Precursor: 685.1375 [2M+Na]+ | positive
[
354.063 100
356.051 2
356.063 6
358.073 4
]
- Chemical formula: C14H13N5O3S
- Which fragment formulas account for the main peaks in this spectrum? 354.063 C14H13N5NaO3S+
- MS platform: Bruker timsTOF Pro 2
- Collision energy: 20 eV
- Collision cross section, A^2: 260.4
